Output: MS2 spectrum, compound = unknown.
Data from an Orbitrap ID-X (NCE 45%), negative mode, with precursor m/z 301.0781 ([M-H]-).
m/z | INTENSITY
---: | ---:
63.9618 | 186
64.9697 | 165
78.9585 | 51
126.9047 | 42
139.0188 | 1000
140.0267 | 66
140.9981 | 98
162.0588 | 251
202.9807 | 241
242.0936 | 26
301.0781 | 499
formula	C13H19ClN2O2S
smiles	c1c(Cl)ccc(C)c1NS(=O)(=O)N1CCCCCC1
